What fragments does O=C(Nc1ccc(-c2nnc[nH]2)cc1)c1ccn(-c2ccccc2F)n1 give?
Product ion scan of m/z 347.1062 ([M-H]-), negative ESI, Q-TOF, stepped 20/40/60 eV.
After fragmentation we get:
MEDIUM (5-30%): [130.052 141.046 [C9H5N2-] 161.051 [C9H6FN2-] 183.069 185.046 [C9H5N4O-] 212.056]
LARGE (>30%): [347.106 [C18H12FN6O-]]
